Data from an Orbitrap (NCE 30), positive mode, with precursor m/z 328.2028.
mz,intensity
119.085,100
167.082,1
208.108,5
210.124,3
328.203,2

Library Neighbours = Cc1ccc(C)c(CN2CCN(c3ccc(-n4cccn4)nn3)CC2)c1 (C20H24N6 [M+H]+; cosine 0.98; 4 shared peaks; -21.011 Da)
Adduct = [M+H]+
Neutral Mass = 327.1947
Candidate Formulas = C12H25N9S (+0.5 ppm), C11H27ClFN7O (+1.7 ppm), C19H25N3O2 (+2.6 ppm); 14 CHNOPSFCl formulas within 5 ppm
Formula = C19H25N3O2
Fragments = 210.124 C10H16N3O2+; 208.108 C10H14N3O2+; 119.085 C9H11+
Smiles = Cc1nc(C(=O)N2CCN(Cc3ccc(C)c(C)c3)CC2)c(C)o1
Name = 1-(2,5-DIMETHYL-1,3-OXAZOLE-4-CARBONYL)-4-[(3,4-DIMETHYLPHENYL)METHYL]PIPERAZINE
